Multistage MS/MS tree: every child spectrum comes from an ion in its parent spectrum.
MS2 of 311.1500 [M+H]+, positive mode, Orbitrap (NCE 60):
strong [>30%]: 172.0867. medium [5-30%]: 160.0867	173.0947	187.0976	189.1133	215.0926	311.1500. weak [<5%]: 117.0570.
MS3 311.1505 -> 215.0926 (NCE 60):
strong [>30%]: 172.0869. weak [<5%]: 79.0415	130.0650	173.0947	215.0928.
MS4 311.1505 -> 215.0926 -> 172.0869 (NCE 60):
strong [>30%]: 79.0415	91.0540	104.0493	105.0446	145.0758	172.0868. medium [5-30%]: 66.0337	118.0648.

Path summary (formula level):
C17H19N4O2+ -(C6H8O)-> C11H11N4O+ -(CHNO)-> C10H10N3+
{"formula": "C17H18N4O2", "smiles": "Cc1cc(C(=O)NCc2cc(-c3ccncc3)nn2C)c(C)o1"}
